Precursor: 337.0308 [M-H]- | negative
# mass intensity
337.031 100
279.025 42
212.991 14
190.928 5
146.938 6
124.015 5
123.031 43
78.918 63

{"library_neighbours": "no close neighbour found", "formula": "C13H15BrN4O2", "fragments": "279.025 C11H12BrN4-, 123.031 C4H3N4O-, 78.918 Br-", "smiles": "CC(C)c1ccc(OCC(=O)Nc2ncn[nH]2)c(Br)c1", "instrument": "Orbitrap ID-X", "collision_energy": "NCE 20%"}
